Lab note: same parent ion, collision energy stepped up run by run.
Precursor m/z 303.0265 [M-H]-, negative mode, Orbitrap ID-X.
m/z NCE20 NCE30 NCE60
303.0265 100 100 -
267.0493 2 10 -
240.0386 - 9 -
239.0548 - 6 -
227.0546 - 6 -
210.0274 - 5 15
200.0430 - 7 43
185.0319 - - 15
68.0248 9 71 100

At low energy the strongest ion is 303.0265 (C11H7ClF3N4O-), but at high energy 68.0248 (C2H2N3-) outgrows it.
Which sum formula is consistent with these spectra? C11H8ClF3N4O. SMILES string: O=C(CCl)Nc1cc(C(F)(F)F)ccc1-n1cncn1.
